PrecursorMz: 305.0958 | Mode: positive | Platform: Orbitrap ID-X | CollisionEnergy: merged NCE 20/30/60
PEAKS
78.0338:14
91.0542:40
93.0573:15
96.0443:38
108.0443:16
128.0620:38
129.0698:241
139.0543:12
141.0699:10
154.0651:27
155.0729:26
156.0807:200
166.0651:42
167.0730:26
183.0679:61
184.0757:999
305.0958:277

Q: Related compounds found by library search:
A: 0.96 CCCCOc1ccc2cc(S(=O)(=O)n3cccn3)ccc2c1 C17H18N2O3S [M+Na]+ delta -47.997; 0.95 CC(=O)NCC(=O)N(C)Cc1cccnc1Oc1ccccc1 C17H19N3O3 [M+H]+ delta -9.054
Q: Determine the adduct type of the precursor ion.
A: [M+H]+
Q: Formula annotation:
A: C15H16N2O3S
Q: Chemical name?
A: N-[(2-PHENOXYPYRIDIN-3-YL)METHYL]CYCLOPROPANESULFONAMIDE
Q: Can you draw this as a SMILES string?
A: c1cnc(Oc2ccccc2)c(CNS(=O)(=O)C2CC2)c1
